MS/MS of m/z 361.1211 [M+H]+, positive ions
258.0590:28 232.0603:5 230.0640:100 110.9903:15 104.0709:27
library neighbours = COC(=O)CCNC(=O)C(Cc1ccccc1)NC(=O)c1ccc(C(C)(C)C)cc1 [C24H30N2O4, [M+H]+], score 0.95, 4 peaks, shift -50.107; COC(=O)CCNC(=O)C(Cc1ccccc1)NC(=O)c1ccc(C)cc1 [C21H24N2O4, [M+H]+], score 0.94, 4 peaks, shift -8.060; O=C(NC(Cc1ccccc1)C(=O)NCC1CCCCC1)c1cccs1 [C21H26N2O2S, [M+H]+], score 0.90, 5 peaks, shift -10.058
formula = C18H20N2O4S
rdbe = 10
smiles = CC(CC(=O)O)NC(=O)C(Cc1ccccc1)NC(=O)c1cccs1
instrument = Bruker timsTOF Pro 2
collision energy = 20 eV
ccs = 183.5
